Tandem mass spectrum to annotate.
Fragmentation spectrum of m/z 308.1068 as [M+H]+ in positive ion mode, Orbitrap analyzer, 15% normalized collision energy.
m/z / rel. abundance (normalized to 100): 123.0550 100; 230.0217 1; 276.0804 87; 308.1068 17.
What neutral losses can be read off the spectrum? CH4O (methanol) to 276.0804. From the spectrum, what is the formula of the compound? C14H17N3O3S. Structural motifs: ester; amide; methoxy; thiophene; pyrazole. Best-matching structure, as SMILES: CCn1cc(C(=O)Nc2sc(C)c(C)c2C(=O)OC)cn1. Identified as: methyl 2-{[(1-ethyl-1H-pyrazol-4-yl)carbonyl]amino}-4,5-dimethyl-3-thiophenecarboxylate.
